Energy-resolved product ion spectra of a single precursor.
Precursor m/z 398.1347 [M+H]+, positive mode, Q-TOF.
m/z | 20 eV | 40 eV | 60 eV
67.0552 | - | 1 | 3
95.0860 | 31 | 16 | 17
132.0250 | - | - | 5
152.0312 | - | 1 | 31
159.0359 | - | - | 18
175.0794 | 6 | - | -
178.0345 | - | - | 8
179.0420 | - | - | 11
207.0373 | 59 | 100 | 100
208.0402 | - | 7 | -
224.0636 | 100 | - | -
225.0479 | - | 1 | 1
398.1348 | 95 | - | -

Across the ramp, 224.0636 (C10H8F2N3O+) is the base peak at the low end and 207.0373 (C10H5F2N2O+) at the high end.
Question: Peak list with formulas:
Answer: 224.0636 C10H8F2N3O+; 207.0373 C10H5F2N2O+; 179.0420 C9H5F2N2+; 95.0860 C7H11+
Question: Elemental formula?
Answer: C18H21F2N3O3S
Question: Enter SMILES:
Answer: CS(=O)(=O)CC1CCC(NC(=O)c2ccn(-c3ccc(F)cc3F)n2)CC1
